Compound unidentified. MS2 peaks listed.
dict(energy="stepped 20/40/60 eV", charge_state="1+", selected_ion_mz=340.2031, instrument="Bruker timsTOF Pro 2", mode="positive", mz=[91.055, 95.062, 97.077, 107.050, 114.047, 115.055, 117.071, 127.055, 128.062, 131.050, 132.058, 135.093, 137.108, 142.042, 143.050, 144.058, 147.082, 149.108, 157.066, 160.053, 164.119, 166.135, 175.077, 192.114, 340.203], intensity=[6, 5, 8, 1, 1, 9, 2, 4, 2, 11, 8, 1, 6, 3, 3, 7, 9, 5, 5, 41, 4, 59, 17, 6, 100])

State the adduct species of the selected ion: [M+H]+. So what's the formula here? C20H25N3O2. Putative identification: 1-[2-(3-methoxyphenyl)cyclopropanecarbonyl]-3-(5-methyl-1H-pyrazol-3-yl)piperidine. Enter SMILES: COc1cccc(C2CC2C(=O)N2CCCC(c3cc(C)[nH]n3)C2)c1.
